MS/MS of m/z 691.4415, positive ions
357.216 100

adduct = [2M+Na]+
formula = C19H30N2O3
precursor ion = C38H60N4NaO6+
instrument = Bruker timsTOF Pro 2
collision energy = 60 eV
ccs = 265.1
